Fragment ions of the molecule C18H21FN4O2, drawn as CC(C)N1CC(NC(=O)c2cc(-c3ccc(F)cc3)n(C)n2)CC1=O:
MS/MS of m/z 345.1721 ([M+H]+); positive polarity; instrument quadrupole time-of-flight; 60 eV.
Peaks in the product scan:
Tall [over 30%]: 134.0407, 84.0447 [C4H6NO+], 203.0620 [C11H8FN2O+]. Medium [5 to 30%]: 126.0920 [C7H12NO+], 107.0296. Short [up to 5%]: 160.0438 [C9H5FN2+], 146.0402 [C9H5FN+], 175.0672 [C10H8FN2+].
Collision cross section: 189.7
